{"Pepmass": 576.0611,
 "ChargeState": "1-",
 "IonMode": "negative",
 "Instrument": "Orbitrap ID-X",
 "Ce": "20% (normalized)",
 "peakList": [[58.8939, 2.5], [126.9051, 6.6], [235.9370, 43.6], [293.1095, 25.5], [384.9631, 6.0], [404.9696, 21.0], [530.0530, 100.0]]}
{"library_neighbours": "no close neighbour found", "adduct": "[M+HCOO]-", "formula": "C21H21F3IN3O2", "fragments": "235.9370 C6H4FIN-, 126.9051 I-", "groups": "amide; alcohol; secondary amine; aniline nitrogen; benzene ring; piperidine; aryl fluoride", "smiles": "O=C(c1ccc(F)c(F)c1Nc1ccc(I)cc1F)N1CC(O)(C2CCCCN2)C1", "name": "Cobimetinib"}
